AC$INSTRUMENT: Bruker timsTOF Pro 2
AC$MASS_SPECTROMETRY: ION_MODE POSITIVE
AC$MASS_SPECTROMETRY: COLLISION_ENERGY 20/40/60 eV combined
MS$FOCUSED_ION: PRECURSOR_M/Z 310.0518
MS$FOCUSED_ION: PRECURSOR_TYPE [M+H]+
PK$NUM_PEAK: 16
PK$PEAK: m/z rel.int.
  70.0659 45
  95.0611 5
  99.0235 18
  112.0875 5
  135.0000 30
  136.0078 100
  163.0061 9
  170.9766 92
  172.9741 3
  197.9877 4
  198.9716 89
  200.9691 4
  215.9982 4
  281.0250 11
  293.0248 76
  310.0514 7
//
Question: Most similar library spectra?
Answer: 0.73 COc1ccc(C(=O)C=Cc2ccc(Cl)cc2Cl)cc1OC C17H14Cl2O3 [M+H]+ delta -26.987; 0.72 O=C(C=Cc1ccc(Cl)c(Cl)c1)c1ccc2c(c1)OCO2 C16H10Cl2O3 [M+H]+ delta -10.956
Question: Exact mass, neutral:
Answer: 309.0436
Question: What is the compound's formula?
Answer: C14H13Cl2N3O
Question: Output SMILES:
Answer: NC1(c2noc(C=Cc3cc(Cl)ccc3Cl)n2)CCC1
